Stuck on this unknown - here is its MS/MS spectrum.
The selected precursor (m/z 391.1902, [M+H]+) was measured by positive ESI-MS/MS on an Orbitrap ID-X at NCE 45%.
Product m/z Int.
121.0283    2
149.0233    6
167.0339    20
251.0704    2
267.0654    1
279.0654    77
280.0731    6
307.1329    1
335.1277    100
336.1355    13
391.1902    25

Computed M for [M+H]+: 391.1902 - 1.0073 = 390.1829
Note: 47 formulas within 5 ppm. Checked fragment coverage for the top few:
C23H28F2OS +0.1 ppm, 99%
C25H26O4 -0.5 ppm, 100%
C15H24F2N6O4 +0.5 ppm, 97%
C16H28FN4O4P -0.8 ppm, 91%
C18H26N6O2S -2.2 ppm, 89%
In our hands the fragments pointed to C25H26O4: -0.5 ppm, RDBE 13.
Consistent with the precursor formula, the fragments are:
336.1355 C21H20O4+, loss of C4H7
335.1277 C21H19O4+, loss of butene (C4H8)
280.0731 C17H12O4+, loss of C8H15
279.0654 C17H11O4+, loss of C8H16
Fragment-to-structure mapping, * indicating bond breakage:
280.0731 *Cc1cc(-c2cc(=O)c3cc(C*)c(O)cc3o2)ccc1O
279.0654 *Cc1cc(-c2cc(=O)c3cc(C*)c(O)cc3o2)ccc1O
The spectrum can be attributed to Licoflavone B, C25H26O4, CC(C)=CCc1cc(-c2cc(=O)c3cc(CC=C(C)C)c(O)cc3o2)ccc1O.
NP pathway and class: Shikimates and Phenylpropanoids > Flavonoids > Flavones
Typical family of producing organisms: Fabaceae
